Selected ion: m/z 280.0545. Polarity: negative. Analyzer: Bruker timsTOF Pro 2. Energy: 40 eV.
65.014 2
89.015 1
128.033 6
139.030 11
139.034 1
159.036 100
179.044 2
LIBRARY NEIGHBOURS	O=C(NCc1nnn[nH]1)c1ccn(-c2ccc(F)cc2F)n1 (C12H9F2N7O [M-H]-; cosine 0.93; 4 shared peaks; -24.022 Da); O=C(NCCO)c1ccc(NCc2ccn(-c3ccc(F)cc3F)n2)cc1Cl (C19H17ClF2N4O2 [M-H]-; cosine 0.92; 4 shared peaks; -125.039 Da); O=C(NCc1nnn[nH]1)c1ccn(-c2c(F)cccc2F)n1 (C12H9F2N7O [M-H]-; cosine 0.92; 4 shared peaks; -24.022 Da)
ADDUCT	[M-H]-
NEUTRAL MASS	281.0612
CANDIDATE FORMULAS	C12H9F2N3O3 (+2.1 ppm), C9H14Cl2FN5 (+2.7 ppm), C10H14F2NO4P (-3.8 ppm), C16H12NO2P (+4.3 ppm); 40 CHNOPSFCl formulas within 10 ppm
FORMULA	C12H9F2N3O3
SMILES	O=C(O)CNC(=O)c1ccn(-c2c(F)cccc2F)n1
NAME	2-{[1-(2,6-difluorophenyl)-1H-pyrazol-3-yl]formamido}acetic acid
